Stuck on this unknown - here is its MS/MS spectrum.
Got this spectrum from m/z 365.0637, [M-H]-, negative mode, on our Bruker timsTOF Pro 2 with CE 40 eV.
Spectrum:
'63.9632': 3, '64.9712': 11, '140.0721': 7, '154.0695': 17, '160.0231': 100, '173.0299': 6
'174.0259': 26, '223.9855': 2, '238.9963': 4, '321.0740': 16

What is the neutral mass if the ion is [M-H]-? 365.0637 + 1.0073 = 366.0710 Da.
My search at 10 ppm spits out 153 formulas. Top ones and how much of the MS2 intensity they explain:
C14H12F2N6O2S -0.2 ppm, 100%
C10H17F3N2O7S +0.3 ppm, 100%
C16H18N2O4S2 +0.5 ppm, 100%
Equal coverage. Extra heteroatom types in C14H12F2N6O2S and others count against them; C16H18N2O4S2 stands (+0.5 ppm, RDBE 9).
Formulas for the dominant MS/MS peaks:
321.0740 C15H17N2O2S2-, loss of carbon dioxide (CO2)
238.9963 C9H7N2O2S2-, loss of C7H10O2
160.0231 C9H6NS-, loss of C7H11NO4S
140.0721 C7H10NO2-, loss of C9H7NO2S2
64.9712 HO2S-, loss of C16H16N2O2S
63.9632 O2S-, loss of C16H17N2O2S
Structural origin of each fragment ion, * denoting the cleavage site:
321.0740 *CC1CCCN(S(=O)(=O)c2csc(-c3ccccc3)n2)C1
238.9963 *N(*)S(=O)(=O)c1csc(-c2ccccc2)n1
160.0231 *c1csc(-c2ccccc2)n1
140.0721 *N1CCCC(CC(=O)O)C1
Formula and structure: C16H18N2O4S2; O=C(O)CC1CCCN(S(=O)(=O)c2csc(-c3ccccc3)n2)C1
